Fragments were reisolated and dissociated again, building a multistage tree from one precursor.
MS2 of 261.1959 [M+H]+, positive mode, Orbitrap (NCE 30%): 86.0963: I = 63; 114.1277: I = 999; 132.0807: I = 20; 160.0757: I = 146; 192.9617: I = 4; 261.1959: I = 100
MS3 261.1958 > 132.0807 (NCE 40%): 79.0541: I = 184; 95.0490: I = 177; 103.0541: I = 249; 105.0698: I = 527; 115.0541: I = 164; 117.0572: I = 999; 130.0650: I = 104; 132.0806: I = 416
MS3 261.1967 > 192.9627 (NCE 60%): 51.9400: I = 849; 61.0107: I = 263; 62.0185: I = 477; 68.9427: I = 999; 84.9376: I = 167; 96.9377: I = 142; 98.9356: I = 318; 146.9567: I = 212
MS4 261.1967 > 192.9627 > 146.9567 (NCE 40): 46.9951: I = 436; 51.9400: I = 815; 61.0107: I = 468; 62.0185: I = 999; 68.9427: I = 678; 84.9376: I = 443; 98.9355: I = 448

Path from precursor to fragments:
C16H25N2O+ -(C7H15NO)-> C9H10N+
Question: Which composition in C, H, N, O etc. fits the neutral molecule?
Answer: C16H24N2O
Question: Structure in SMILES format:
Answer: CCCN(CCC)CCc1cccc2c1CC(=O)N2
Question: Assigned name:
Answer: ropinirole
